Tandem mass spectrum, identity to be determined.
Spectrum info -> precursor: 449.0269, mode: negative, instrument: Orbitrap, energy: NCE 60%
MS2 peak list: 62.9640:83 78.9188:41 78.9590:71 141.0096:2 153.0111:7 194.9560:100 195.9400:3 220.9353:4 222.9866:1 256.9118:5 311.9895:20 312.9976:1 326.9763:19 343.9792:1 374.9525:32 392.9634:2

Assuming [M-H]-, subtracting the adduct gives 449.0269 + 1.0073 = 450.0342 Da for the neutral.
Allowing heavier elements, C19H20BrN2O4P fits at -0.5 ppm (RDBE 11).
Main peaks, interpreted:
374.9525 C15H9BrN2O3P-, loss of C4H10O
220.9353 C8H2BrN2O-, loss of C11H17O3P
194.9560 C7H4BrN2-, loss of C12H15O4P
78.9590 O3P-, loss of C19H19BrN2O; metaphosphate
78.9188 Br-, loss of C19H19N2O4P; bromide
Best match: Ibrolipim (C19H20BrN2O4P), SMILES CCOP(=O)(Cc1ccc(C(=O)Nc2ccc(Br)cc2C#N)cc1)OCC
